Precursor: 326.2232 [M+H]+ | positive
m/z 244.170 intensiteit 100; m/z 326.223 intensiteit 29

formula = C20H27N3O
precursor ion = C20H28N3O+
smiles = C(Cc1ccc(CC)cc1)C(=O)N1CCCC1Cn1ccnc1C
instrument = Bruker timsTOF Pro 2
collision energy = 20 eV
ccs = 171.7
